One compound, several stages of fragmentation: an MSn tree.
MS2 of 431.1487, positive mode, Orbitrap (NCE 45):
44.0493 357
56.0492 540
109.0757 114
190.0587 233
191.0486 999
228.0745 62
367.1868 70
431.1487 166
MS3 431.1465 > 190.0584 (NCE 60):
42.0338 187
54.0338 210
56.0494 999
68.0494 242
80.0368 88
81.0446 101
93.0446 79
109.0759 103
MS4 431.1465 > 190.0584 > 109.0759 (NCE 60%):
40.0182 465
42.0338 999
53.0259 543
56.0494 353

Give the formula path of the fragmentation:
C17H22F3N6O2S+ -(C10H15N3O2S)-> C7H7F3N3+
What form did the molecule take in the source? [M+H]+
Anyone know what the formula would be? C17H21F3N6O2S
Any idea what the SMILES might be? CCn1cc(S(=O)(=O)N2CC3CN(c4nccc(C(F)(F)F)n4)CC3C2)nc1C
